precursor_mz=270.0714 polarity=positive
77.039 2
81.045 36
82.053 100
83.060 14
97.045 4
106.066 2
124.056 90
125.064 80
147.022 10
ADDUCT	[M+H]+
FORMULA	C11H12FN3O2S
SMILES	Cc1cc(F)ccc1NS(=O)(=O)c1cnn(C)c1
INSTRUMENT	Bruker timsTOF Pro 2
COLLISION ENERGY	40 eV
CCS	162.5
